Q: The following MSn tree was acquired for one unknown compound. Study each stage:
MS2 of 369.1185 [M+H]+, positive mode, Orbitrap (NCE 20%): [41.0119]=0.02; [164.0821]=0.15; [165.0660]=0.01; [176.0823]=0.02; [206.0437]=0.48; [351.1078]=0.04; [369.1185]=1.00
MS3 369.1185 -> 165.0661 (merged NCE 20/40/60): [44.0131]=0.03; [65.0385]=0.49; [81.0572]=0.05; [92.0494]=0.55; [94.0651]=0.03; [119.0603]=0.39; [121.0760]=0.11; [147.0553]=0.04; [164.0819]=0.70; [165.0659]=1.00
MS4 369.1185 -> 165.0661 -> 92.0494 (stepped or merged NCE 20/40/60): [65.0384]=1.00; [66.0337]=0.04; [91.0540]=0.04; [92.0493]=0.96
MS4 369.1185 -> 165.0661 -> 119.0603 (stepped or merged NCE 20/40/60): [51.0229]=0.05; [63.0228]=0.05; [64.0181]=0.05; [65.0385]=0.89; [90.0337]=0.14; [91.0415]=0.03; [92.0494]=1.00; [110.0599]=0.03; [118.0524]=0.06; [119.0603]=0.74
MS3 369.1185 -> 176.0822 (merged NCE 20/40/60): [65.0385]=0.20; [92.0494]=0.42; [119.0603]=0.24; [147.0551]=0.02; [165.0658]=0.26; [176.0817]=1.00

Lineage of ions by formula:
C19H18FN4OS+ -(C10H8FNS)-> C9H10N3O+
MolecularFormula:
C19H17FN4OS
Suggested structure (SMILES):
O=C(NCCc1csc(-c2ccc(F)cc2)n1)c1cc2c(nn1)CCC2
